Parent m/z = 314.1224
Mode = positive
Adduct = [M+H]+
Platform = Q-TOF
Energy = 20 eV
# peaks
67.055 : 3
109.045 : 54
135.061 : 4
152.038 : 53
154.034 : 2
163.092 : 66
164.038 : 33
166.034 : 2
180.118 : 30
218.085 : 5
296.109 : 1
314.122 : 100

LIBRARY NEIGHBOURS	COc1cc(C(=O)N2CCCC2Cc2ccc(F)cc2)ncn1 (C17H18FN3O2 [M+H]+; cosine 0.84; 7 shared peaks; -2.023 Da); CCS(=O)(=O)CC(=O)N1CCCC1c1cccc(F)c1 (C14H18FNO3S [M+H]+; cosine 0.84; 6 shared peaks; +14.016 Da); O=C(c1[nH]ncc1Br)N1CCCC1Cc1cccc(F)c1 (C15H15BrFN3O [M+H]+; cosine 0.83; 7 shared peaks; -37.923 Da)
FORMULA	C15H20FNO3S
FRAGMENTS	218.085 C9H16NO3S+, 180.118 C11H15FN+, 164.038 C5H10NO3S+, 163.092 C11H12F+, 152.038 C4H10NO3S+, 135.061 C9H8F+, 109.045 C7H6F+
RDBE	6
SMILES	CCS(=O)(=O)CC(=O)N1CCCC1Cc1ccc(F)cc1
NAME	2-(ethanesulfonyl)-1-{2-[(4-fluorophenyl)methyl]pyrrolidin-1-yl}ethan-1-one
